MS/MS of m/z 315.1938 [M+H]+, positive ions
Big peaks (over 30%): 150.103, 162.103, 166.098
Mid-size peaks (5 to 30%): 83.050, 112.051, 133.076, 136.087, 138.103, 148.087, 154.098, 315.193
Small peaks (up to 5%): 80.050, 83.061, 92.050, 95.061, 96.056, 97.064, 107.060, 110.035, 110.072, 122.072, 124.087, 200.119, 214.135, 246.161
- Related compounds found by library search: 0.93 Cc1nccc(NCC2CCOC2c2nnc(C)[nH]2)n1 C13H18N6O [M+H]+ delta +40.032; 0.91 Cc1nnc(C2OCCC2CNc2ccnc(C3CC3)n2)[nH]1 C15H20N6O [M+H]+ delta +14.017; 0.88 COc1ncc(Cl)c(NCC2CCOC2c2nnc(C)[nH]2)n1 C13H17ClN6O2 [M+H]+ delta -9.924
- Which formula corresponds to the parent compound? C16H22N6O
- Elemental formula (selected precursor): C16H23N6O+
- Can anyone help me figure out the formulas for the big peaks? 166.098 C8H12N3O+, 162.103 C9H12N3+, 150.103 C8H12N3+, 148.087 C8H10N3+, 138.103 C7H12N3+, 136.087 C7H10N3+, 133.076 C8H9N2+, 112.051 C4H6N3O+
- What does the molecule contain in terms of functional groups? pyrimidine
- Any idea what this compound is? 2-cyclopropyl-6-methyl-N-{[(2S,3S)-2-(5-methyl-4H-1,2,4-triazol-3-yl)oxolan-3-yl]methyl}pyrimidin-4-amine
- Annotation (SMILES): Cc1cc(NCC2CCOC2c2nnc(C)[nH]2)nc(C2CC2)n1
- Instrument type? Bruker timsTOF Pro 2
- Energy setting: 40 eV
- Collision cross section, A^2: 179.5
